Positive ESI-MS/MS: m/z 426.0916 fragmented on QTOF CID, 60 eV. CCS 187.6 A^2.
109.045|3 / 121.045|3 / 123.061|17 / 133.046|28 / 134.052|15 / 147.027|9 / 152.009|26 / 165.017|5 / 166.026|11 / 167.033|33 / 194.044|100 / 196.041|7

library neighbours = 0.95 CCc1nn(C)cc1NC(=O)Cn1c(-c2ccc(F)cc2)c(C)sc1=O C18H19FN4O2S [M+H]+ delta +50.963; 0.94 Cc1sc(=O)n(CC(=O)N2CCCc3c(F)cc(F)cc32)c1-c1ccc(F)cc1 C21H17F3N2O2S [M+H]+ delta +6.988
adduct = [M+H]+
neutral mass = 425.0846
formula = C21H16FN3O4S
precursor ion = C21H17FN3O4S+
groups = amide; imide; benzene ring; thiazole; aryl fluoride
smiles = c1cc(-c2c(C)sc(=O)n2CC(=O)Nc2ccc3c(c2)C(=O)N(C)C3=O)ccc1F
